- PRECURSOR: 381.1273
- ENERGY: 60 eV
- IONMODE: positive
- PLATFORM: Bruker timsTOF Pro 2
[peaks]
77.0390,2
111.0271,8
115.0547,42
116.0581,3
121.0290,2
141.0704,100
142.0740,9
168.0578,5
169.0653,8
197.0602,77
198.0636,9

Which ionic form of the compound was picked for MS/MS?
[M+H]+
What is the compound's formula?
C21H20N2O3S
Structure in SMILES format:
O=C(CNC(=O)c1ccc(Oc2ccccc2)cc1)NCCc1cccs1
